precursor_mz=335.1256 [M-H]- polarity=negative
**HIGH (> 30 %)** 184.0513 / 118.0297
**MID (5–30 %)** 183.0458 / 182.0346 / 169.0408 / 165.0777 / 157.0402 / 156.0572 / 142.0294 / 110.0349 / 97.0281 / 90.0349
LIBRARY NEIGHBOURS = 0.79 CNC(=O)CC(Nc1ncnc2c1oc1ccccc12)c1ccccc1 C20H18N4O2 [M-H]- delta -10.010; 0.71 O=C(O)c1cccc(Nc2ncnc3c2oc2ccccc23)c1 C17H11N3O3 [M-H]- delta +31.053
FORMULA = C17H16N6O2
PRECURSOR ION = C17H15N6O2-
FRAGMENTS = 184.0513 C10H6N3O-; 182.0346 C10H4N3O-; 110.0349 C4H4N3O-
SMILES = O=c1nc(C2CCCN(c3ncnc4c3oc3ccccc34)C2)[nH][nH]1
INSTRUMENT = Bruker timsTOF Pro 2
COLLISION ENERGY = 60 eV
CCS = 185.8
